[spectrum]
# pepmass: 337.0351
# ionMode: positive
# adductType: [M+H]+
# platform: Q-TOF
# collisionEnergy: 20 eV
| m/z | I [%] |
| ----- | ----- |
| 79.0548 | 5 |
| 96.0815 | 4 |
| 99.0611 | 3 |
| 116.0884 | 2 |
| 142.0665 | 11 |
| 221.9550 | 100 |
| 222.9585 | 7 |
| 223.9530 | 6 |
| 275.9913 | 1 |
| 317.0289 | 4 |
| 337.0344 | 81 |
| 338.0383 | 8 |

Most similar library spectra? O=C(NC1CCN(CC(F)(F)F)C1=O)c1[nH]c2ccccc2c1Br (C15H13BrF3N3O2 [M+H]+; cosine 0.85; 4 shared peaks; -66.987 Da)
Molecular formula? C15H14BrFN2O
Which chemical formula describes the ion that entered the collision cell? C15H15BrFN2O+
What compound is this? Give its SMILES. O=C(c1cc2ccc(Br)cc2[nH]1)N1CC(F)(C2CC2)C1
Which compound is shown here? 6-bromo-2-(3-cyclopropyl-3-fluoroazetidine-1-carbonyl)-1H-indole
